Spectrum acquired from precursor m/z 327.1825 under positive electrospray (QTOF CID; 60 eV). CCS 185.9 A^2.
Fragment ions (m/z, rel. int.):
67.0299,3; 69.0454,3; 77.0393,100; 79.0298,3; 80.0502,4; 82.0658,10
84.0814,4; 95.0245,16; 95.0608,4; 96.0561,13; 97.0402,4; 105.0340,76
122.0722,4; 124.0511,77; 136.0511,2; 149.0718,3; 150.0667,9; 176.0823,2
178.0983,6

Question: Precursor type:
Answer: [M+H]+
Question: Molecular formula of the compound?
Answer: C18H22N4O2
Question: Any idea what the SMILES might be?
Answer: CCOc1cncc(N2CCC(NC(=O)c3ccccc3)CC2)n1
